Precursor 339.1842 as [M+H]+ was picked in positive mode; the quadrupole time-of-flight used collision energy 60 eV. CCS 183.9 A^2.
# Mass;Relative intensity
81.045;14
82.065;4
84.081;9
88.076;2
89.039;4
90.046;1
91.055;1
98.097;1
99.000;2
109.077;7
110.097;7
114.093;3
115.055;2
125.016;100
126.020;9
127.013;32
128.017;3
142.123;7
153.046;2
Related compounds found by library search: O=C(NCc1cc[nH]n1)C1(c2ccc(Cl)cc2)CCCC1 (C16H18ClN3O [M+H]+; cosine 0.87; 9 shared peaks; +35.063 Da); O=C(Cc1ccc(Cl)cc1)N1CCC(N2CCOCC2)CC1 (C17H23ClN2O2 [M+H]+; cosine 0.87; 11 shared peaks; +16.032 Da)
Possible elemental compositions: C15H30O6S (+1.8 ppm), C18H27ClN2O2 (+2.4 ppm), C16H23F5N2 (-3.6 ppm), C23H27Cl (-9.5 ppm); 39 CHNOPSFCl formulas within 10 ppm
Neutral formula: C18H27ClN2O2
Any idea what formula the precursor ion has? C18H28ClN2O2+
Please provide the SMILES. COCCN1CCCC(NC(=O)C(C)(C)c2ccccc2Cl)C1
Name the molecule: 2-(2-chlorophenyl)-N-[1-(2-methoxyethyl)piperidin-3-yl]-2-methylpropanamide
